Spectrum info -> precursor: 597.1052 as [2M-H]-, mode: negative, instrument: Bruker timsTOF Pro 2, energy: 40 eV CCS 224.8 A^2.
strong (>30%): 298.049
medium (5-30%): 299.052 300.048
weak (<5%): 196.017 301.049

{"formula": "C13H14ClNO5", "fragments": "298.049 C13H13ClNO5-, 196.017 C9H7ClNO2-", "smiles": "COc1ccc(Cl)cc1C(=O)N1CCOC(C(=O)O)C1"}
